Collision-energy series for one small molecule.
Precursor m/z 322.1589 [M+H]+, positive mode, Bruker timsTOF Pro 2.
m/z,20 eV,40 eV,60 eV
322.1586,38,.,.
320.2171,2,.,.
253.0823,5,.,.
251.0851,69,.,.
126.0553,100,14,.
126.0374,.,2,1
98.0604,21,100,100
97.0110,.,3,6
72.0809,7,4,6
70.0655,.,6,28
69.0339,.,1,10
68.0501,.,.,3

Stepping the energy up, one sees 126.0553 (C6H8NO2+) lose its lead to 98.0604 (C5H8NO+).
1. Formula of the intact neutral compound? C16H23N3O2S
2. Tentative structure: O=C(CN1CCCC1=O)NCC(c1cccs1)N1CCCC1
